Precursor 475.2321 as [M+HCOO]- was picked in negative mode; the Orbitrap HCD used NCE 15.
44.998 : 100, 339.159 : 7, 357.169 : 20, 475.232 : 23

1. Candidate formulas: C14H27F5N10 (-0.3 ppm), C21H36ClFN4S (+1.3 ppm), C13H32ClFN10O3 (+1.8 ppm), C17H35FN2O9 (+2.9 ppm), C25H34O6 (-3.8 ppm); 53 CHNOPSFCl formulas within 5 ppm
2. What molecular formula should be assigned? C25H34O6
3. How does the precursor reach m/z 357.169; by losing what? C5H10O3
4. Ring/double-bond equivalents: 9
5. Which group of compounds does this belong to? Hydroxysteroids
6. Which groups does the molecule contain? ketone, alcohol, steroid-type tetracycle
7. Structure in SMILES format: CCCC1OC2CC3C4CCC5=CC(=O)C=CC5(C)C4C(O)CC3(C)C2(C(=O)CO)O1
8. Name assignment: budesonide
